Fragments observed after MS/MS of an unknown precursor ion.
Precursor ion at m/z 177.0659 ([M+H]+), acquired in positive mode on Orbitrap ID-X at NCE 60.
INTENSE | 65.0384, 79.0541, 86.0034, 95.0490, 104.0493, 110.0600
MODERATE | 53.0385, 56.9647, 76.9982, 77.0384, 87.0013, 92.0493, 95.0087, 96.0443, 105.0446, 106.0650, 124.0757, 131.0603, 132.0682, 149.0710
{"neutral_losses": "CO (carbon monoxide) to 149.0710; CH2O2 (formic acid (or H2O + CO)) to 131.0603", "formula": "C9H8N2O2", "rdbe": "7", "smiles": "c1nn2ccc(C)cc2c1C(=O)O"}
